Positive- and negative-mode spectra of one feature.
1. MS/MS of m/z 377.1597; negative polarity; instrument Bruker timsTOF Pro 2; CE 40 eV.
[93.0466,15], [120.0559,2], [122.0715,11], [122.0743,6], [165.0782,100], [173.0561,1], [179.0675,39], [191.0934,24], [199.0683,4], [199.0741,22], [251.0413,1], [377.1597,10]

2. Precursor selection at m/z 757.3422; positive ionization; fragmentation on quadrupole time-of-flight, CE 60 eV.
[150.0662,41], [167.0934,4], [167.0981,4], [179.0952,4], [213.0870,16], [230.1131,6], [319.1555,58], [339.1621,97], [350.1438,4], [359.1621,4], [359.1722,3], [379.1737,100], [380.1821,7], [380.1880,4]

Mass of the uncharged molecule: 378.1670 from 377.1597 as [M-H]-; 378.1675 from 757.3422 as [2M+H]+.
Give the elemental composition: C19H21F3N4O. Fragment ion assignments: from the [M-H]- precursor, 199.0741 C11H10F3-; 191.0934 C9H11N4O-; 179.0675 C11H9F2-; 165.0782 C7H9N4O-; 122.0715 C6H8N3-. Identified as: 2-methyl-1-{2H,4H,5H,6H,7H-pyrazolo[4,3-c]pyridine-3-carbonyl}-2-[4-(trifluoromethyl)phenyl]pyrrolidine. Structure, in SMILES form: CC1(c2ccc(C(F)(F)F)cc2)CCCN1C(=O)c1[nH]nc2c1CNCC2.
